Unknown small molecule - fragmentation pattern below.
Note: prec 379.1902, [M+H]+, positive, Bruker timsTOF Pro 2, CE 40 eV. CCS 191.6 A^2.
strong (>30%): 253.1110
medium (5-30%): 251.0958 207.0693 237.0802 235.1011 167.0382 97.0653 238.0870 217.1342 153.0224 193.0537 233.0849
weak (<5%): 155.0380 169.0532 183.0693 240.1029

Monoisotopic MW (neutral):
378.1823
What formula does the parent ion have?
C19H28ClN4O2+
Predicted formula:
C19H27ClN4O2
Calc. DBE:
8
Can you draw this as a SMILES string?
CC(C)(C)c1noc(CNc2cc(Cl)ccc2N2CCC(CO)CC2)n1
